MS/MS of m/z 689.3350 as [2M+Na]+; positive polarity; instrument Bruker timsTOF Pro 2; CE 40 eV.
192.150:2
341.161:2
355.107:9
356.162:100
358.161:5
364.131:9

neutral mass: 333.1722
formula: C14H27N3O4S
smiles: CCN(CC)C(=O)N1CCCC(S(=O)(=O)N2CCOCC2)C1
